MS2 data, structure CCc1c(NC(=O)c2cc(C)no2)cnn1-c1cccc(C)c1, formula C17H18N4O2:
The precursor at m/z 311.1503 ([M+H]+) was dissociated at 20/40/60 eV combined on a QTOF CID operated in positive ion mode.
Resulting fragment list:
311.151 [1.00] C17H19N4O2+; 228.113 [0.15] C13H14N3O+; 200.119 [0.06] C12H14N3+; 185.106 [0.13]; 158.094 [0.10]; 146.096 [0.16]; 91.055 [0.18] C7H7+; 82.029 [0.12] C4H4NO+
Collision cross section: 181.3
